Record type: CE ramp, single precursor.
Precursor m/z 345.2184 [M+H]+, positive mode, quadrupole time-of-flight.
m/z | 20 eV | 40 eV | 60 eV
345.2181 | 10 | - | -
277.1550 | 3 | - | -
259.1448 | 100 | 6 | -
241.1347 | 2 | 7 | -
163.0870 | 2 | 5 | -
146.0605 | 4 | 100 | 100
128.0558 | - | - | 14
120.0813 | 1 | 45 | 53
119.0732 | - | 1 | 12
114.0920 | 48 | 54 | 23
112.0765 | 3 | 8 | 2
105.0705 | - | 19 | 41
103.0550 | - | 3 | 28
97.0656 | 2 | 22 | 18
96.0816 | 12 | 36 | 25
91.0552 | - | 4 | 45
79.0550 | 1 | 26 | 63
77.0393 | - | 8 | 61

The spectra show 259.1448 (C15H19N2O2+) as the strongest signal at low energy, with 146.0605 (C9H8NO+) taking its place at high energy.
Which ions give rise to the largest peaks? 259.1448 C15H19N2O2+; 146.0605 C9H8NO+; 120.0813 C8H10N+; 119.0732 C8H9N+; 114.0920 C6H12NO+; 105.0705 C8H9+; 103.0550 C8H7+; 97.0656 C6H9O+. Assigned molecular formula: C20H28N2O3. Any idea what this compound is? 1-({3-[(cyclopentyloxy)methyl]phenyl}methyl)-3-{7-oxabicyclo[2.2.1]heptan-2-yl}urea. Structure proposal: O=C(NCc1cccc(COC2CCCC2)c1)NC1CC2CCC1O2.
